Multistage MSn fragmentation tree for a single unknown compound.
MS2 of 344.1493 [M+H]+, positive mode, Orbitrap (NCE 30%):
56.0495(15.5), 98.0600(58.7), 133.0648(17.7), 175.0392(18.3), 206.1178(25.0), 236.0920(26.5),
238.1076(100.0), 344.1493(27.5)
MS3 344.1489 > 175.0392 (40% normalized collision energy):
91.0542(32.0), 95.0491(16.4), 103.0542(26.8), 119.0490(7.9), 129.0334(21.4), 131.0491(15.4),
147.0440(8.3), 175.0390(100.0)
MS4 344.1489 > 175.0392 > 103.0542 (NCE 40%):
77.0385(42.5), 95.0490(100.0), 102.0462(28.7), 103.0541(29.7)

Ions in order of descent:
C19H22NO5+ -(C9H15NO2)-> C10H7O3+ -(C2O3)-> C8H7+
FORMULA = C19H21NO5
SMILES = O=C(O)c1ccc(OCC(O)CN2CCOc3ccccc3C2)cc1
